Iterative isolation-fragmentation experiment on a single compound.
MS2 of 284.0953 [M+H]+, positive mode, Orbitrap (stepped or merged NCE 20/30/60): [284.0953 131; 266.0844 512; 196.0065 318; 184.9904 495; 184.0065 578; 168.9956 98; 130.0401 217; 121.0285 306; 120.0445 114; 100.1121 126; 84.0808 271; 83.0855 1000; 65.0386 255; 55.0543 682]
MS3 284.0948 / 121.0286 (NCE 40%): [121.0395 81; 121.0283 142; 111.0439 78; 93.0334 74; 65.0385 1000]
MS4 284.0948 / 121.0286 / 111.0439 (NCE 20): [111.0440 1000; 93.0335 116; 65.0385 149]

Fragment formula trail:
C13H18NO4S+, minus C6H13NO2S gives C7H5O2+
FORMULA	C13H17NO4S
SMILES	CC1CCCCN1S(=O)(=O)c1ccccc1C(=O)O
